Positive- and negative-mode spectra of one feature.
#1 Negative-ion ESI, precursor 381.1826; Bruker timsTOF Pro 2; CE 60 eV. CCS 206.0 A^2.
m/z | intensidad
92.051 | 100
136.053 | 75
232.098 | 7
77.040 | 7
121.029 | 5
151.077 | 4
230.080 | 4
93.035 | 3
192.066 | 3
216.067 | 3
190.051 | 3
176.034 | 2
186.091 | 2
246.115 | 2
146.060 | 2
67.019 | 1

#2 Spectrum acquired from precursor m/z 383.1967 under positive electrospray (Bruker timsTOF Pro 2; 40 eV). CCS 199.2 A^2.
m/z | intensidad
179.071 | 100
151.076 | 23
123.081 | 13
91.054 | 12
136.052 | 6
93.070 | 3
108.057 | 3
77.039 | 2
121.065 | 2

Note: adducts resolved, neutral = 382.1899 from 381.1826 as [M-H]-, 382.1894 from 383.1967 as [M+H]+.
1. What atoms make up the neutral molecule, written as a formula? C22H26N2O4
2. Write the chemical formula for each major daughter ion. from the [M-H]- precursor, 232.098 C13H14NO3-, 136.053 C8H8O2-, 121.029 C7H5O2-, 92.051 C6H6N-, 77.040 C6H5-
3. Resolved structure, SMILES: COc1cc(C(=O)N2CCC(C(=O)Nc3ccccc3)CC2)cc(OC)c1C
